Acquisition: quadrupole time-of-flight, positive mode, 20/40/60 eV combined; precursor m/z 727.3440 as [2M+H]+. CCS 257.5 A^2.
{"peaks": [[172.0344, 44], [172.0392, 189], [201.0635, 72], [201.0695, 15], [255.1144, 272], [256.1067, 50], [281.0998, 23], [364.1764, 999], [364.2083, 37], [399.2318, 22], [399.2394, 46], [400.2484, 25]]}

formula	C20H21N5O2
fragments	364.1764 C20H22N5O2+; 255.1144 C15H15N2O2+; 172.0392 C10H6NO2+
smiles	o1cc(C(=O)N2CCC(N(C)c3cccnn3)CC2)nc1-c1ccccc1
name	N-methyl-N-[1-(2-phenyl-1,3-oxazole-4-carbonyl)piperidin-4-yl]pyridazin-3-amine
